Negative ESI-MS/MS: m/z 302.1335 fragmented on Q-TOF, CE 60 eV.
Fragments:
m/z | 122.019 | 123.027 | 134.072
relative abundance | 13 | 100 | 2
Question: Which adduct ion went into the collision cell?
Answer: [M-H]-
Question: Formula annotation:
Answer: C16H21N3OS
Question: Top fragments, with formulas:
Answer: 123.027 C7H7S-, 122.019 C7H6S-
Question: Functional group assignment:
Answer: amide; thioether; benzene ring; pyrazole
Question: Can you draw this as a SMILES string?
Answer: CCCc1cc(C(=O)NCCSc2ccc(C)cc2)[nH]n1
